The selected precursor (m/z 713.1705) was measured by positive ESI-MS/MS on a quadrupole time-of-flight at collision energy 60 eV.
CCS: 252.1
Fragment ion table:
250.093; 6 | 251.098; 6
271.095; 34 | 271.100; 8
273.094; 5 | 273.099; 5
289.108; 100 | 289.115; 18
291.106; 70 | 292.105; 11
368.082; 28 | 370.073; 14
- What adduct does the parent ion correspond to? [2M+Na]+
- Neutral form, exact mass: 345.0914
- Identify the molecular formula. C14H20ClN3O3S
- Ion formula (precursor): C28H40Cl2N6NaO6S2+
- Structure, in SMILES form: Cc1ccc(C(=O)N2CCCCC2CNS(N)(=O)=O)c(Cl)c1
